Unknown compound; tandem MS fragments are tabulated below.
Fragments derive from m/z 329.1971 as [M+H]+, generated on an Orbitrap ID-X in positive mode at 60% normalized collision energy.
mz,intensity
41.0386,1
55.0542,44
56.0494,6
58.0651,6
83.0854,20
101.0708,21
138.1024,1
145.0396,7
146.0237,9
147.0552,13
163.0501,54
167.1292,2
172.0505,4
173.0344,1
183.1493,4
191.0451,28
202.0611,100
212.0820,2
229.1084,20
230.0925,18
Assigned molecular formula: C18H24N4O2. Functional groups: amide, secondary amine, benzene ring, pyrimidine. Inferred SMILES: O=C(NCCCNC1CCCCC1)c1nc(=O)c2ccccc2[nH]1.
